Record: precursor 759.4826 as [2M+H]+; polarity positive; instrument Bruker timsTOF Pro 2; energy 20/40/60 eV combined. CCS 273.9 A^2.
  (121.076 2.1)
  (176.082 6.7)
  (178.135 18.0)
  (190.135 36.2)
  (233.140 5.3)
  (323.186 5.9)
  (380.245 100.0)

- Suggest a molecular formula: C22H29N5O
- Canonical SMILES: C1Cc2cc(C)ccc2CN1C(=O)NCc1ccc(N2CCN(C)CC2)nc1
